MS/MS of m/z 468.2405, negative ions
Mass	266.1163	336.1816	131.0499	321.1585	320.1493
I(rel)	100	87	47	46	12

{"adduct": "[M-H]-", "formula": "C28H31N5O2", "fragments": "336.1816 C19H22N5O-, 131.0499 C9H7O-", "class": "Organoheterocyclic compounds / Pyrrolopyrimidines", "smiles": "CC1(C)C(=O)N(C2CCc3c(O)cccc32)c2nc(Nc3cccc(CN4CCCC4)c3)ncc21", "instrument": "Orbitrap ID-X", "collision_energy": "NCE 60%"}
